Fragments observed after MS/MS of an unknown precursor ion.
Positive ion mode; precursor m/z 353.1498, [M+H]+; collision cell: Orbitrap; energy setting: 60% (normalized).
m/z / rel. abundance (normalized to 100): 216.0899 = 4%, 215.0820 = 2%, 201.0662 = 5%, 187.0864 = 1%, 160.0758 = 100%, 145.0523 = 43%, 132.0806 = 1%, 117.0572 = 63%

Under [M+H]+, neutral M equals 353.1498 - 1.0073 = 352.1425 Da.
5 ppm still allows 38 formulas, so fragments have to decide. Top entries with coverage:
C20H20N2O4 +0.6 ppm, 100%
C13H20N8O2S -1.3 ppm, 100%
C17H21FN2O5 -2.6 ppm, 100%
C15H21ClN6O2 +3.0 ppm, 100%
Parsimony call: C20H20N2O4 (+0.6 ppm, RDBE 12) beats C13H20N8O2S, which covers the fragments equally but needs more heteroatom kinds.
Formulas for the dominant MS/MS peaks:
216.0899 C12H12N2O2+, loss of C8H9O2
201.0662 C11H9N2O2+, loss of C9H12O2
160.0758 C10H10NO+, loss of C10H11NO3
145.0523 C9H7NO+, loss of C11H14NO3
117.0572 C8H7N+, loss of C12H14NO4
Observed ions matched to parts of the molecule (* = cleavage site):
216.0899 *C(*)NC(=O)Cn1ccc2cc(OC)ccc21
201.0662 *NC(=O)Cn1ccc2cc(OC)ccc21
160.0758 *Cn1ccc2cc(OC)ccc21
145.0523 *n1ccc2cc(OC)ccc21
These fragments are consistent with (2S)-2-))2-(5-methoxyindol-1-yl)acetyl(amino(-3-phenylpropanoic acid, C20H20N2O4 (COc1ccc2c(ccn2CC(=O)NC(Cc2ccccc2)C(=O)O)c1).
Into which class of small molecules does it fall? Amino acids, peptides, and analogues
